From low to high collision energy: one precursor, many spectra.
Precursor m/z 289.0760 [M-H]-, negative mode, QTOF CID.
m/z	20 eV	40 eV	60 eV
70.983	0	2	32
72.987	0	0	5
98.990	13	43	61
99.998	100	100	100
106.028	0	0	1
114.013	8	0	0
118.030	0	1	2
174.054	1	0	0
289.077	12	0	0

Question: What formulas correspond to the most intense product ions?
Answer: 99.998 C2H2N3S-; 98.990 C4H3OS-
Question: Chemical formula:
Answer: C13H14N4O2S
Question: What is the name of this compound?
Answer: 1-(2-methoxyphenyl)-3-(4H-1,2,4-triazol-3-ylsulfanyl)pyrrolidin-2-one
Question: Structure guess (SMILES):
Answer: COc1ccccc1N1CCC(Sc2nnc[nH]2)C1=O
